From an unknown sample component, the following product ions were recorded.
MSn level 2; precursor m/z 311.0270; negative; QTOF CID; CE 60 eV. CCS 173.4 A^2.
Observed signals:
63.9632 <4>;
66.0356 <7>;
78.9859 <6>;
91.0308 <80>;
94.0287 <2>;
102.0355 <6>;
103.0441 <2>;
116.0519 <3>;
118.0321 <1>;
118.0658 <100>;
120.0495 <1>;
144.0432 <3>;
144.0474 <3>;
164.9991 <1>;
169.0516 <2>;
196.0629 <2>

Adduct [M-H]- -> M = 311.0270 + 1.0073 = 312.0343 Da
Candidates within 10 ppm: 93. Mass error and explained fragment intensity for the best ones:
C8H10F2N4O5S +0.9 ppm, 100%
C13H13ClN2O3S +2.4 ppm, 99%
C12H13N2O4PS +2.9 ppm, 100%
The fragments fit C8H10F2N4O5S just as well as C13H13ClN2O3S, but the true formula is C13H13ClN2O3S (+2.4 ppm, RDBE 8).
The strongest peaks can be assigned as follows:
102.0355 C7H4N-, loss of C6H8ClNO3S
91.0308 C5H3N2-, loss of C8H9ClO3S
78.9859 CH3O2S-, loss of C12H9ClN2O
66.0356 C4H4N-, loss of C9H8ClNO3S
63.9632 O2S-, loss of C13H12ClN2O
Substructures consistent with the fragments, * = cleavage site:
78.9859 *S(C)(=O)=O
66.0356 *c1ccc[nH]1
Structure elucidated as c1(C(=O)NCc2ccc(S(C)(=O)=O)c(Cl)c2)ccc[nH]1; its formula is C13H13ClN2O3S.
